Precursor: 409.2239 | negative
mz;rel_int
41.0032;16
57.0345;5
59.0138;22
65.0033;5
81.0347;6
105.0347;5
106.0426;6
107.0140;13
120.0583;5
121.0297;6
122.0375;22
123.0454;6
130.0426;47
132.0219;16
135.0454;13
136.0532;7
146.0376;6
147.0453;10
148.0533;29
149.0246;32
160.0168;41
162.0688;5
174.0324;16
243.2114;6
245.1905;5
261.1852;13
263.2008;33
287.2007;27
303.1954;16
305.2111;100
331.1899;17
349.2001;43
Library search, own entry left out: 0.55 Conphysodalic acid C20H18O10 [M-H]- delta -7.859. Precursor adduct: [M-H]-. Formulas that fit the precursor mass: C22H34O7 (+1.8 ppm), C20H36F2O4S (+2.3 ppm), C21H29F3N4O (+4.5 ppm); 33 CHNOPSFCl formulas within 5 ppm. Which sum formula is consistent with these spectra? C22H34O7. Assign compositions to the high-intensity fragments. 287.2007 C19H27O2-; 263.2008 C17H27O2-; 160.0168 C9H4O3-; 149.0246 C8H5O3-; 148.0533 C9H8O2-; 132.0219 C8H4O2-; 122.0375 C7H6O2-; 59.0138 C2H3O2-. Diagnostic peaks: 59.0138 = acetate or sugar cross-ring ion. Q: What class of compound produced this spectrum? Fatty alcohols. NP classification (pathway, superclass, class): Shikimates and Phenylpropanoids > Phenolic acids (C6-C1). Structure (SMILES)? CC(=O)OC(CCCCCCCCCC(C)O)Cc1cc(O)cc(O)c1C(=O)O. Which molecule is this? 2-[(2R,12S)-2-acetyloxy-12-hydroxytridecyl]-4,6-dihydroxybenzoic acid. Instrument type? Orbitrap ID-X. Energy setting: NCE 60.
